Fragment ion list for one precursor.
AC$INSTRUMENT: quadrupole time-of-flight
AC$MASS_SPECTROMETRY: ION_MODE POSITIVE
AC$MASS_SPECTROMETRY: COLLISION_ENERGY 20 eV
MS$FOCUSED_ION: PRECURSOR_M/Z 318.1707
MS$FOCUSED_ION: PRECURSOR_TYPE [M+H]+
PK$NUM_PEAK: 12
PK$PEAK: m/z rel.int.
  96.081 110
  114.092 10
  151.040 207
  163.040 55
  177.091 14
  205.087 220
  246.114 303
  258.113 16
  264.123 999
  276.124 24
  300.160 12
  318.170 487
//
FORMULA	C18H23NO4
SMILES	COc1ccc(C(=O)N2CC(O)C3(CC3)C2)c(OCC2CC2)c1
